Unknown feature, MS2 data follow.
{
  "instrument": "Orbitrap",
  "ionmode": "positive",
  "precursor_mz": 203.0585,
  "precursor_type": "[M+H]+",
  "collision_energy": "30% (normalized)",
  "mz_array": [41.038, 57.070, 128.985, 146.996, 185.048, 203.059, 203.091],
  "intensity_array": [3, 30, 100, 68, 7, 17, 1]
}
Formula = C8H11ClN2O2
Smiles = CCC(C)n1cc(Cl)c(C(=O)O)n1
